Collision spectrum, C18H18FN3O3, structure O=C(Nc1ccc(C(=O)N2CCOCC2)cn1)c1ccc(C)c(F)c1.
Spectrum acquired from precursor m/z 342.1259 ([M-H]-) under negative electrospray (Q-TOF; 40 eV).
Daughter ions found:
# +++, 30-100%
342.1276 [C18H17FN3O3-], 232.0729 [C11H10N3O3-], 163.0145, 109.0460 [C7H6F-]
# ++, 5-30%
279.1136 [C17H15N2O2-], 229.0795 [C13H10FN2O-], 228.0703 [C13H9FN2O-], 207.0772, 119.0245 [C6H3N2O-], 89.0396 [C7H5-]
# +, 0-5%
204.0785, 92.0137
Collision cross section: 190.3
